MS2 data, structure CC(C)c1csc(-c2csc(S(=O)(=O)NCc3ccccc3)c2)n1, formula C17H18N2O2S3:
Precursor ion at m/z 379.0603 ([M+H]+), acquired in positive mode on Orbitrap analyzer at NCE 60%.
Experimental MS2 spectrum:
+++ above 30% of base peak: 91.0541 / 194.0092 | ++ 5-30%: 210.0407 / 208.0250 / 209.0328 / 195.0170 / 176.0529 / 152.0528 / 181.0015 | + below 5%: 164.0529 / 153.0606 / 224.0438
